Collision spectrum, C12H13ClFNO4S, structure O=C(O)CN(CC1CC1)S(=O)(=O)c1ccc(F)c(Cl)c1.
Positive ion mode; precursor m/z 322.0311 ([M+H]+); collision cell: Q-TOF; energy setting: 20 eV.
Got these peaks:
major (over 30%) | 84.081 [C5H10N+], 221.979 [C7H6ClFNO2S+]
moderate (5 to 30%) | 179.098
minor (up to 5%) | 156.077
Ion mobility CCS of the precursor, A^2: 175.5
